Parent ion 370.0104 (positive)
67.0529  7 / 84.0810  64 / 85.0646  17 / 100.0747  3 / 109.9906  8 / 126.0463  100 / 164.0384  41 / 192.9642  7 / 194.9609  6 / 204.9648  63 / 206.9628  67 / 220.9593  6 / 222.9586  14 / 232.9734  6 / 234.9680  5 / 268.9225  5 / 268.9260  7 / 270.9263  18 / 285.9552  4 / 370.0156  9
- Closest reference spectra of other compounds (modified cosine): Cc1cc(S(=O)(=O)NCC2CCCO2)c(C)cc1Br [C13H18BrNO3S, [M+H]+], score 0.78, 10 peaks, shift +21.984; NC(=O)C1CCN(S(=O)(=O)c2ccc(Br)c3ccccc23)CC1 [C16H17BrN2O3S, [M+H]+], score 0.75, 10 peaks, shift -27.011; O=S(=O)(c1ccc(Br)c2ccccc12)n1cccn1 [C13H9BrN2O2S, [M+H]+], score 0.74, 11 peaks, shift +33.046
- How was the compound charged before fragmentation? [M+H]+
- Which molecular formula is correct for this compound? C15H16BrNO3S
- What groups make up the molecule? sulfonamide; benzene ring; aryl bromide
- Suggested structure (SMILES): O=S(=O)(NCC1CCCO1)c1ccc(Br)c2ccccc12
- MS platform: Bruker timsTOF Pro 2
- Which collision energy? 20/40/60 eV combined
- Collision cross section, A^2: 171.5
